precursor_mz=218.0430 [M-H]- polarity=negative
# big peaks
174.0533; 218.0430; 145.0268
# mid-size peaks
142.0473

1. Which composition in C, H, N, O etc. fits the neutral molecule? C9H8F3NO2
2. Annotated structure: O=C(O)CNc1cccc(C(F)(F)F)c1
3. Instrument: Orbitrap ID-X
4. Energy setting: merged NCE 20/30/60
